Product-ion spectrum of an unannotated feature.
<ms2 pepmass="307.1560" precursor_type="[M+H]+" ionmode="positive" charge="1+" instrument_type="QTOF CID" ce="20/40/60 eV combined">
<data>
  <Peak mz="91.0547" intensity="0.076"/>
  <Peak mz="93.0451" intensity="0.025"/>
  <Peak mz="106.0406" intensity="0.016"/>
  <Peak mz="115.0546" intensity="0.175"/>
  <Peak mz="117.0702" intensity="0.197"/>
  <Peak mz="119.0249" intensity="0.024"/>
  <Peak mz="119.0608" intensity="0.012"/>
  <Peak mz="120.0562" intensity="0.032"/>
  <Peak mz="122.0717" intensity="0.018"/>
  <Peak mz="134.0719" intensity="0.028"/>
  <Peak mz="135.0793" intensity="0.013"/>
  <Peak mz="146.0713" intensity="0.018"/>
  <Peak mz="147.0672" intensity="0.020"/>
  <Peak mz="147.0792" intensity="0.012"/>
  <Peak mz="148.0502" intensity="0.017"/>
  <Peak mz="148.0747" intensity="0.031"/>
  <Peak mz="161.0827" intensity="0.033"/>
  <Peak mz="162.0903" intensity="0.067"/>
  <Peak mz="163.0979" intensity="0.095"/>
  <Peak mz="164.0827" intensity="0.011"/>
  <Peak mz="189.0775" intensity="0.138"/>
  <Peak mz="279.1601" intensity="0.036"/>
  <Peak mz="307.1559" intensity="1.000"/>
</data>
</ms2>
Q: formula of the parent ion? C18H19N4O+
Best-fit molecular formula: C18H18N4O
Unsaturation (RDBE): 12
Canonical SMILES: Cc1nn(C)c2ncc(NC(=O)C3(c4ccccc4)CC3)cc12
